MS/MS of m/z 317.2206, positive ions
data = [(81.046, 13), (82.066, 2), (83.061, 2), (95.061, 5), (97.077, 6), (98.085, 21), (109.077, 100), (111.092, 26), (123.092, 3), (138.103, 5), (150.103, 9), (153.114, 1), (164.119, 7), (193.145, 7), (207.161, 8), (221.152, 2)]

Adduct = [M+H]+
Neutral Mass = 316.2124
Candidate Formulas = C15H24N8 (+2.9 ppm), C14H28N4O4 (+7.2 ppm), C16H29FN2O3 (-9.2 ppm); 10 CHNOPSFCl formulas within 10 ppm
Formula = C15H24N8
Fragments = 111.092 C6H11N2+; 109.077 C6H9N2+; 98.085 C5H10N2+
Smiles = CCn1ccnc1CN1CCN(Cc2nnnn2C2CC2)CC1
Instrument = Bruker timsTOF Pro 2
Collision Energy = 40 eV
Ccs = 172.0
